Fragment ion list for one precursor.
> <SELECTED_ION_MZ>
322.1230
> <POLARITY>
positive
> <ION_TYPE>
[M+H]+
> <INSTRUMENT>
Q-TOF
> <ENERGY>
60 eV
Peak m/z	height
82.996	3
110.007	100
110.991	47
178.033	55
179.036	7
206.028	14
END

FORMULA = C15H19N3O3S
GROUPS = amide; thiophene
SMILES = n1c(-c2ccsc2)oc(C)c1CC(=O)NC(C)C(=O)N(C)C
